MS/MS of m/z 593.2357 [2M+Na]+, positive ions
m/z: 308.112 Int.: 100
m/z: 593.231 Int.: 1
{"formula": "C14H15N5O2", "fragments": "308.112 C14H15N5NaO2+", "instrument": "Bruker timsTOF Pro 2", "collision_energy": "20 eV", "ccs": "227.3"}
